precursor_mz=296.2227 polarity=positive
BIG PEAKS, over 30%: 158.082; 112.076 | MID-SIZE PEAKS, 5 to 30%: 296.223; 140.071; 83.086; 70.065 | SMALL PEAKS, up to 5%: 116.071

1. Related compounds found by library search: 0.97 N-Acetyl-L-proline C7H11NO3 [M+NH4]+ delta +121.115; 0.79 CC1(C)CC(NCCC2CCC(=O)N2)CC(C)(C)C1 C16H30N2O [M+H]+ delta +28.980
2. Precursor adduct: [M+H]+
3. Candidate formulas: C17H29NO3 (+2.3 ppm), C12H30ClN5O (+5.2 ppm), C15H26FN5 (-6.1 ppm); 9 CHNOPSFCl formulas within 10 ppm
4. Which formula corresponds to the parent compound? C17H29NO3
5. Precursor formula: C17H30NO3+
6. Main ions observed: 158.082 C7H12NO3+; 140.071 C7H10NO2+; 112.076 C6H10NO+; 83.086 C6H11+; 70.065 C4H8N+
7. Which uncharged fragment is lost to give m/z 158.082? C10H18
8. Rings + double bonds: 4
9. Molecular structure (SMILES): C1CC(OC(=O)C2CCCN2C(C)=O)CCC1C(C)(C)C
10. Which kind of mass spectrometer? Bruker timsTOF Pro 2
11. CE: 20 eV
12. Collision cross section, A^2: 183.0
